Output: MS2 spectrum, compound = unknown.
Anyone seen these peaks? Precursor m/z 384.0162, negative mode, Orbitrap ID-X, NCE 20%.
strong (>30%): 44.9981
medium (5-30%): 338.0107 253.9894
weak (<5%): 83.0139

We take [M+HCOO]-, so the intact neutral weighs 384.0162 - 44.9982 = 339.0180 Da.
Q: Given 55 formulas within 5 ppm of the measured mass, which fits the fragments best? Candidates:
C9H7F6NO6 +0.7 ppm, 100%
C14H11Cl2N3O3 +0.7 ppm, 100%
C13H3ClFN9 -1.2 ppm, 100%
Tied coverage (C14H11Cl2N3O3 / C9H7F6NO6). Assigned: C14H11Cl2N3O3 | +0.7 ppm | RDBE 10
Peak-by-peak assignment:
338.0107 C14H10Cl2N3O3-, loss of formic acid from the adduct (CH2O2)
253.9894 C10H6Cl2N3O-, loss of C5H6O4
44.9981 CHO2-, loss of C14H11Cl2N3O3
The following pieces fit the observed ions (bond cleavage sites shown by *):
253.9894 *NC(=O)c1cn(-c2ccc(Cl)c(Cl)c2)cn1
ID: O=C1CC(NC(=O)c2cn(-c3ccc(Cl)c(Cl)c3)cn2)CO1  FORMULA: C14H11Cl2N3O3
